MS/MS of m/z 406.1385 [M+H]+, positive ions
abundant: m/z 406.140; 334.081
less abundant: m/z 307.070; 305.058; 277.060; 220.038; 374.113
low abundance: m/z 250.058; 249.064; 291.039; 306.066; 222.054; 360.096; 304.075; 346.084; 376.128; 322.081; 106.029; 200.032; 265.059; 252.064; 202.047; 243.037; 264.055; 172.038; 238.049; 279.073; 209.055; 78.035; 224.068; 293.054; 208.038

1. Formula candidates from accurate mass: C15H22ClF2N7S (-0.4 ppm), C20H18F3N3O3 (+3.0 ppm), C22H19N3O5 (-3.1 ppm), C18H26ClFNO4P (+9.9 ppm); 151 CHNOPSFCl formulas within 10 ppm
2. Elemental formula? C20H18F3N3O3
3. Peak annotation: 334.081 C16H11F3N3O2+; 307.070 C15H10F3N2O2+; 220.038 C14H6NO2+
4. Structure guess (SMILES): COCC1CN(C(=O)c2cc(-c3cccc(C(F)(F)F)c3)nc3onc(C)c23)C1
5. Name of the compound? 3-(methoxymethyl)-1-{3-methyl-6-[3-(trifluoromethyl)phenyl]-[1,2]oxazolo[5,4-b]pyridine-4-carbonyl}azetidine
6. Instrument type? Bruker timsTOF Pro 2
7. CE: stepped 20/40/60 eV
8. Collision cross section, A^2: 194.3
